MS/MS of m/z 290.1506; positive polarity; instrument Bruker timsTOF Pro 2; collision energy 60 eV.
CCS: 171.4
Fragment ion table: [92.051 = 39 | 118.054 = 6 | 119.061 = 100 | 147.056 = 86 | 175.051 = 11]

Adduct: [M+H]+
Neutral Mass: 289.1426
Precursor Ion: C15H20N3O3+
Fragments: 147.056 C8H7N2O+; 119.061 C7H7N2+; 92.051 C6H6N+
Formula: C15H19N3O3
Rdbe: 8
Groups: amide, alcohol, benzene ring, imidazole
Smiles: Cn1c(=O)[nH]c2ccc(C(=O)N(C)CC3(CO)CC3)cc21
